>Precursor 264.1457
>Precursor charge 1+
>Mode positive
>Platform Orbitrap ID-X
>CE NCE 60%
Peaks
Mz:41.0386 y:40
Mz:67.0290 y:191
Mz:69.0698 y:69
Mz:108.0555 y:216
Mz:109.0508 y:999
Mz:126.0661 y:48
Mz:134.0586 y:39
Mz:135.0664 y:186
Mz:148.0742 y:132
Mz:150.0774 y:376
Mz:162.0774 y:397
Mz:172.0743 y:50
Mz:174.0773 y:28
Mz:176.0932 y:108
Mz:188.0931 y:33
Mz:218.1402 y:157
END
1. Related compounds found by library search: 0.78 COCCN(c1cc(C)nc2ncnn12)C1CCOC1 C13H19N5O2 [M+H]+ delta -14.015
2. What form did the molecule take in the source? [M+H]+
3. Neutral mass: 263.1382
4. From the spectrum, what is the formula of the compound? C12H17N5O2
5. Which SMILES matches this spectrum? CCCCC(Nc1cc(C)nc2ncnn12)C(=O)O
